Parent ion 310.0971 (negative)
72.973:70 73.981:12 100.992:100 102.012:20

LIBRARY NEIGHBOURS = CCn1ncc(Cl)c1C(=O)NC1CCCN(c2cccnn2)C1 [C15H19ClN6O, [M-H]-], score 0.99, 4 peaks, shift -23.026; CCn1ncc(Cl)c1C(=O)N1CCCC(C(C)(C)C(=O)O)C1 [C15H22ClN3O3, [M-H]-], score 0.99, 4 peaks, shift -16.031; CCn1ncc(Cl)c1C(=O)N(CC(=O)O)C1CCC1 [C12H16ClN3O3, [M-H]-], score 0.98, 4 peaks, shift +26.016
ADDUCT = [M-H]-
FORMULA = C14H18ClN3O3
SMILES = CCn1ncc(Cl)c1C(=O)N1CC(C(=O)O)C(C2CC2)C1
INSTRUMENT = Bruker timsTOF Pro 2
COLLISION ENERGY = 60 eV
CCS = 171.8
